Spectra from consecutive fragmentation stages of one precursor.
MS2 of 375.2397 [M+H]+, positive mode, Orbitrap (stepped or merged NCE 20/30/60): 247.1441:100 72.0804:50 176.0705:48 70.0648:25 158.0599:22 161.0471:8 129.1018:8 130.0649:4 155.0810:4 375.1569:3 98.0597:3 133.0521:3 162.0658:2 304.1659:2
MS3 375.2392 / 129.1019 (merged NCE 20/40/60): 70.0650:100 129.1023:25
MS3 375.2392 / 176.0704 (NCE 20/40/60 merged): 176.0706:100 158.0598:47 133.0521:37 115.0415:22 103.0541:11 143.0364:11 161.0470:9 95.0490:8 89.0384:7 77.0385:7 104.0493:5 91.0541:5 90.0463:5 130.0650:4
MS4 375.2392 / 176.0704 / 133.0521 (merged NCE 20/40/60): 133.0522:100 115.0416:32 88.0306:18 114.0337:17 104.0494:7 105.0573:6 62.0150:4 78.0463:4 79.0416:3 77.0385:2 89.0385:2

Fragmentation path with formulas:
C20H31N4O3+, minus C14H18N2O2 gives C6H13N2O+
C20H31N4O3+, minus C10H21N3O gives C10H10NO2+, minus C2H3O gives C8H7NO+
Determine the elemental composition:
C20H30N4O3
Structure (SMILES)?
CNC(=O)C1CCCN1C(=O)NCC(c1cccc(OC)c1)N1CCCC1
Compound:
N1-[2-(3-methoxyphenyl)-2-(pyrrolidin-1-yl)ethyl]-N2-methylpyrrolidine-1,2-dicarboxamide
